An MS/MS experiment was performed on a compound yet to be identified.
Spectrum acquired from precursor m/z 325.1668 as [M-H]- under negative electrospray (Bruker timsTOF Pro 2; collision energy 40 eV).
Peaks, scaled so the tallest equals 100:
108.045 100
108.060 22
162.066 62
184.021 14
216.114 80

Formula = C18H22N4O2
Smiles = Cc1ccc(OC2CCN(C(=O)c3c[nH]nc3C3CC3)CC2)nc1
